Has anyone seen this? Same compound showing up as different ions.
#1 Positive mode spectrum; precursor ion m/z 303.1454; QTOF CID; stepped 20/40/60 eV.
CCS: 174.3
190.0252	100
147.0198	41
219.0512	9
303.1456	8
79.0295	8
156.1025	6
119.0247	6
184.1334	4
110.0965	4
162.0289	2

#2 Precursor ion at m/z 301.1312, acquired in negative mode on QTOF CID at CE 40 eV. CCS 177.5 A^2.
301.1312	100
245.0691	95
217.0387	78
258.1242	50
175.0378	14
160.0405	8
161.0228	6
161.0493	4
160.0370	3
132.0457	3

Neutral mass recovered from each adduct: 302.1381 from 303.1454 as [M+H]+, 302.1385 from 301.1312 as [M-H]-.
FORMULA: C15H18N4O3
FRAGMENTS: from the [M+H]+ precursor, 219.0512 C9H7N4O3+; 190.0252 C8H4N3O3+; 147.0198 C7H3N2O2+; 110.0965 C7H12N+
SMILES: C1N(C(=O)c2cnc3[nH]c(=O)[nH]c(=O)c3c2)C(C)(C)C1(C)C
